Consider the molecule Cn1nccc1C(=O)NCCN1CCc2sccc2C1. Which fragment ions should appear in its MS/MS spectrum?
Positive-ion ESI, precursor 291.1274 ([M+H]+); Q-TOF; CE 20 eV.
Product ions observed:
>30%: 152.083,181.109,291.128
5-30%: 140.054
<5%: 109.040
